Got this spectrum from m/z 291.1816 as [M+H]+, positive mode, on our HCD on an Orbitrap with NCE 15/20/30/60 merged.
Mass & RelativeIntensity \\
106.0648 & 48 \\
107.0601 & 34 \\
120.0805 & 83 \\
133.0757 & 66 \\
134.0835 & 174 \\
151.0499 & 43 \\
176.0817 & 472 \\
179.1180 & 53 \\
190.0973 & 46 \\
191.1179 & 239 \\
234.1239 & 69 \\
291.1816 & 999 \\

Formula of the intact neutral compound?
C15H22N4O2
Which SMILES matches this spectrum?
CC1CN(c2ccc(CNC(=O)NC3CC3)cn2)CCO1
